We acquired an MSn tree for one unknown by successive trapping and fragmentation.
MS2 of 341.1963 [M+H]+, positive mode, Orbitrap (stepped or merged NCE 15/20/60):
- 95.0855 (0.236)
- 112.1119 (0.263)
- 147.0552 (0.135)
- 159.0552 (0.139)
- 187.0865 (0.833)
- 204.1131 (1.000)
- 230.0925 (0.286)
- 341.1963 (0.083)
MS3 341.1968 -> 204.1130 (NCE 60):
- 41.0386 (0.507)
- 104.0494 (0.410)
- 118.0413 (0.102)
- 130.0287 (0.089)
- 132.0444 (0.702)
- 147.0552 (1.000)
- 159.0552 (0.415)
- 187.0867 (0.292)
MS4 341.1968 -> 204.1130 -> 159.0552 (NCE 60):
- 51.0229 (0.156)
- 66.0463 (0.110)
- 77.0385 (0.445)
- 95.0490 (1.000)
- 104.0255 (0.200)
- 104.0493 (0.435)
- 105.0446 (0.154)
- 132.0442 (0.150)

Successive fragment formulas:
C19H25N4O2+ -(C8H11NO)-> C11H14N3O+ -(C2H7N)-> C9H7N2O+
FORMULA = C19H24N4O2
SMILES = CC(Cn1ncc2ccccc2c1=O)NC(=O)NC1CC2CCC1C2
